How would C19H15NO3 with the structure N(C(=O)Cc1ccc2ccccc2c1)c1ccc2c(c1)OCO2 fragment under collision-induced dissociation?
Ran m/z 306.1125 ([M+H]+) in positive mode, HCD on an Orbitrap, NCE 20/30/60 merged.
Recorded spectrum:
306.113/807 "C19H16NO3+"
143.085/25 "C11H11+"
141.070/1000 "C11H9+"
138.055/865 "C7H8NO2+"
136.040/21 "C7H6NO2+"
115.055/29
108.044/594 "C6H6NO+"
80.050/343 "C5H6N+"
